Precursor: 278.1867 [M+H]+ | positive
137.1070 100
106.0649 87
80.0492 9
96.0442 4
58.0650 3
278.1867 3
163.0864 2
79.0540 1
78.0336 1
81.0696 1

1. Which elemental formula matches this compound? C15H23N3O2
2. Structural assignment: CC(c1ccccn1)N(C)C(=O)NCC1CCOCC1
3. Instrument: Orbitrap ID-X
4. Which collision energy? merged NCE 15/20/60
